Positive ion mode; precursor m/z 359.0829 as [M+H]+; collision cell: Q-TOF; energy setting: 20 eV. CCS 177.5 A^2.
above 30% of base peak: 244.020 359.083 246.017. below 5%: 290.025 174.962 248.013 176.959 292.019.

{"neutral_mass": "358.0754", "formula": "C15H19ClN2O4S", "rdbe": "7", "smiles": "O=C(C1CCCN1S(=O)(=O)c1ccc(Cl)cc1)N1CCOCC1", "name": "4-[(2S)-1-(4-chlorobenzenesulfonyl)pyrrolidine-2-carbonyl]morpholine"}
